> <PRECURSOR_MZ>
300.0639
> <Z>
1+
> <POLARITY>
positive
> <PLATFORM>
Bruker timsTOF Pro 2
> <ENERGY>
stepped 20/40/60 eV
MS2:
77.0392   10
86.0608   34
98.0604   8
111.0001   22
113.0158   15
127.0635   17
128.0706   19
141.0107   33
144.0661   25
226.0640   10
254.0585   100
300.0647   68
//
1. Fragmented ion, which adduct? [M+H]+
2. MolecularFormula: C13H14ClNO5
3. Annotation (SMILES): O=C(O)C1CN(C(=O)COc2ccccc2Cl)CCO1
